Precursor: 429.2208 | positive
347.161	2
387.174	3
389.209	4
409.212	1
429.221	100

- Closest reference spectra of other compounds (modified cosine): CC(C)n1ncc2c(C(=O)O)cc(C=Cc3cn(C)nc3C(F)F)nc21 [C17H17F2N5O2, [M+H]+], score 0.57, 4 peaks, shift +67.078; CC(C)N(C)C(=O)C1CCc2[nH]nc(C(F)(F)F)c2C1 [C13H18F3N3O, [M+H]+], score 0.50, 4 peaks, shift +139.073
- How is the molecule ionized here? [M+H]+
- What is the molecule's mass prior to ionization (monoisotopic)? 428.2136
- Which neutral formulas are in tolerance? C22H26F2N6O (-0.2 ppm), C19H35F2O6P (-1.0 ppm), C20H31F2N4O2P (-4.1 ppm); 57 CHNOPSFCl formulas within 5 ppm
- Write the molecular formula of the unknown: C22H26F2N6O
- Which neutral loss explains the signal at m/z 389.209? F2H2
- Can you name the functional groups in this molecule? amide, benzene ring, pyrrolidine, imidazole, pyrazole
- Report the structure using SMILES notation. c1(C(=O)N2CC3CN(c4nc5ccccc5n4C(C)C)CC3C2)cn(C)nc1C(F)F
- Which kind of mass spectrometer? Orbitrap ID-X
- Collision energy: NCE 20%
